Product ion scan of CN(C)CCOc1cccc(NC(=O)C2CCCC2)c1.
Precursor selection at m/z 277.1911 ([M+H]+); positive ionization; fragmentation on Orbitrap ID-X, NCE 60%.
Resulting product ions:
mz,intensity
72.0809,999
70.0652,98
44.0496,96
42.0340,43
57.0574,33
